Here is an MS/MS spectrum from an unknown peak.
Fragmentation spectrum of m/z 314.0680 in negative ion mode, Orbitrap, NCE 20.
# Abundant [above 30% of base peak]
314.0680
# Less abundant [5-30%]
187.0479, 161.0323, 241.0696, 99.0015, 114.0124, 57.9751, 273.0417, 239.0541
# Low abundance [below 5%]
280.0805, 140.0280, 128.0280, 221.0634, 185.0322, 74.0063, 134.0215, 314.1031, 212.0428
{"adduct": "[M-H]-", "neutral_mass": "315.0766", "precursor_ion": "C12H11F3N5S-", "fragments": "187.0479 C8H6F3N2-; 161.0323 C6H4F3N2-; 140.0280 C5H6N3S-; 128.0280 C4H6N3S-; 114.0124 C3H4N3S-; 99.0015 C3H3N2S-", "formula": "C12H12F3N5S", "rdbe": "8", "groups": "pyridine, trifluoromethyl", "smiles": "Cc1nnc(N2CC(Nc3ccc(C(F)(F)F)cn3)C2)s1"}
